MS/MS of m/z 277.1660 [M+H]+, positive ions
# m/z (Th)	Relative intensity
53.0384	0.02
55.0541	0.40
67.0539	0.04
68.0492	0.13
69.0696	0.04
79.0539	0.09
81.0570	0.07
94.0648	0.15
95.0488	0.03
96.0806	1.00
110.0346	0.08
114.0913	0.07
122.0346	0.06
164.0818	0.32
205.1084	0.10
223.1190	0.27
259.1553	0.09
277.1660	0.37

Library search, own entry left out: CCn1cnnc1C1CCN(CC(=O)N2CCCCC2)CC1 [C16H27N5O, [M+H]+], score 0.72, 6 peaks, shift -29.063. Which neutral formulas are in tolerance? C14H20N4O2 (+0.4 ppm), C14H28OS2 (+2.0 ppm), C9H21ClN8 (+3.5 ppm), C11H21FN4O3 (-3.8 ppm). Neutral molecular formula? C14H20N4O2. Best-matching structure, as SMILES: O=C(Nc1cnn(CC2CC2)c1)N1CC(O)C2(CC2)C1. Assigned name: N-[1-(cyclopropylmethyl)-1H-pyrazol-4-yl]-7-hydroxy-5-azaspiro[2.4]heptane-5-carboxamide. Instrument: Orbitrap ID-X. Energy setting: merged NCE 20/30/60.
